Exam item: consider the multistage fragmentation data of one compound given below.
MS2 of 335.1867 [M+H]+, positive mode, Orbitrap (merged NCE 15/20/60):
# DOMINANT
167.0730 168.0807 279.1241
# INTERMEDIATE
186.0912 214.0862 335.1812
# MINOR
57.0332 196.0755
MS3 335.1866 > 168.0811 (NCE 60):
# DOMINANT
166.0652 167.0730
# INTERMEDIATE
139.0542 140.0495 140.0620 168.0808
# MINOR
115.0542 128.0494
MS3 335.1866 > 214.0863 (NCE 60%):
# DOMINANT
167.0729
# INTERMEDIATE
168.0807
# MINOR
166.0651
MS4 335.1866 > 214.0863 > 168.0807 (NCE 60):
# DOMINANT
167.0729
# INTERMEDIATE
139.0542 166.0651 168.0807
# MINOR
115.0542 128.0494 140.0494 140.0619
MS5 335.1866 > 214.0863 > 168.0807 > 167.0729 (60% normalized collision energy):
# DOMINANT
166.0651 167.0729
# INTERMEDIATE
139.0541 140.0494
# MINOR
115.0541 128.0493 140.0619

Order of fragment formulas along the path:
C20H23N4O+ -(C8H13N3O)-> C12H10N+
Formula	C20H22N4O
Smiles	CC(C)(C)n1nccc1NC(=O)c1nc2ccccc2cc1C1CC1
